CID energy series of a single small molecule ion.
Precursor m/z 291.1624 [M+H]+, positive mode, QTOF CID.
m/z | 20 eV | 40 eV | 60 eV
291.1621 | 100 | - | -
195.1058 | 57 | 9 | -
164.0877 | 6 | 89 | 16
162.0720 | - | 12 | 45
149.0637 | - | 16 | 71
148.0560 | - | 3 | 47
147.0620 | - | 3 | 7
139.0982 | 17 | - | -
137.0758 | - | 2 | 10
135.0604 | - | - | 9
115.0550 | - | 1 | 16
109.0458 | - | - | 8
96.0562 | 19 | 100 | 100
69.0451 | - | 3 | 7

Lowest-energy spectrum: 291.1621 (C15H20FN4O+) on top. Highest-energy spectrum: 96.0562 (C4H6N3+) on top.
FORMULA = C15H19FN4O
SMILES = Cc1cc(C2CN(Cc3cnn(C)n3)CCO2)ccc1F
NAME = 2-(4-fluoro-3-methylphenyl)-4-[(2-methyl-2H-1,2,3-triazol-4-yl)methyl]morpholine
